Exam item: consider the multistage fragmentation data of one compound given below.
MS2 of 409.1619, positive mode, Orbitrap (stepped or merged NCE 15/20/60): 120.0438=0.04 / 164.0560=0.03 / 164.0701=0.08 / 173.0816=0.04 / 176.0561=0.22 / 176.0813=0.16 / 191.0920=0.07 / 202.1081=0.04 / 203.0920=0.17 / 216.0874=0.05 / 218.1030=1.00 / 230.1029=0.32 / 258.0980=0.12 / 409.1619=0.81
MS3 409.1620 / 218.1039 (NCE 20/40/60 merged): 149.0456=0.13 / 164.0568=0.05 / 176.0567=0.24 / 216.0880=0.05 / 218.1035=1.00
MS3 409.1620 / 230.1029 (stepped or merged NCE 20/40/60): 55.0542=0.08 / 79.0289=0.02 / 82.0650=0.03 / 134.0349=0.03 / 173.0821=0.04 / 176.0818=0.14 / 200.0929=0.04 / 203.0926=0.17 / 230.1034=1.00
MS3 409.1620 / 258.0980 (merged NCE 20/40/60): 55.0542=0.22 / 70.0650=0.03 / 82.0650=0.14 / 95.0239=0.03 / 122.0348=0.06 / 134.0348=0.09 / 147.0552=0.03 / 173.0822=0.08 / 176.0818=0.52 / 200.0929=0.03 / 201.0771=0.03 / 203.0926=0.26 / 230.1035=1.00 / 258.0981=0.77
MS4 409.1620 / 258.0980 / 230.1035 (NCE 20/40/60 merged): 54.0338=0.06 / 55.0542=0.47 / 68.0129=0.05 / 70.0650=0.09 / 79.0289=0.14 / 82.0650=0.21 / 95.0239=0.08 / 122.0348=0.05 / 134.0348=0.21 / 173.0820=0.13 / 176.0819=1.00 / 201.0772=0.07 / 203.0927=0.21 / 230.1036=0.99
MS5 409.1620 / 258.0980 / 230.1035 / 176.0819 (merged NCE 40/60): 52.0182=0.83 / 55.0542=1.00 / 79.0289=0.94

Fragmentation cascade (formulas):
C20H21N6O4+, minus C10H9NO3 gives C10H12N5O+
C20H21N6O4+, minus C9H9NO3 gives C11H12N5O+
C20H21N6O4+, minus C8H9NO2 gives C12H12N5O2+, minus CO gives C11H12N5O+, minus C2H2N2 gives C9H10N3O+
Q: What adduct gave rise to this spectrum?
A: [M+H]+
Q: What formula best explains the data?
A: C20H20N6O4
Q: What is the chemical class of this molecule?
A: Benzene and substituted derivatives / Benzoic acids and derivatives
Q: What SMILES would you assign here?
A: COC(=O)c1ccc(NC(=O)Cn2cnc3nc(N4CCCC4)ncc3c2=O)cc1
